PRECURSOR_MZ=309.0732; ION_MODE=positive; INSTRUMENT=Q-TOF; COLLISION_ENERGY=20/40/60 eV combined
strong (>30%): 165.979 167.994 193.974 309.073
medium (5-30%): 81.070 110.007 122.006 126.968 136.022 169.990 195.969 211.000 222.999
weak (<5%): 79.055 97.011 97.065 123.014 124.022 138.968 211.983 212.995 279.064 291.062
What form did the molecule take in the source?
[M+H]+
State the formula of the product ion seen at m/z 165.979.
C7H4NS2+
Suggest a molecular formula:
C14H16N2O2S2
Which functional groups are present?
amide; thiophene; thiazole
Any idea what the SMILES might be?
O=C(NCCC1CCCO1)c1cnc(-c2ccsc2)s1
